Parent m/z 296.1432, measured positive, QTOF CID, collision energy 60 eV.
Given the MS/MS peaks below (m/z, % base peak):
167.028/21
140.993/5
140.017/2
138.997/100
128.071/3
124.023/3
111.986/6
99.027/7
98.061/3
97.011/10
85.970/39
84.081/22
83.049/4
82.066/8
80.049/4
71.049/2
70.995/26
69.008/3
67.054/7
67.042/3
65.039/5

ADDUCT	[M+H]+
FORMULA	C14H21N3O2S
SMILES	C1(COCC)CCN(C(=O)Nc2nc(C3CC3)cs2)C1
NAME	N-(4-cyclopropyl-1,3-thiazol-2-yl)-3-(ethoxymethyl)pyrrolidine-1-carboxamide
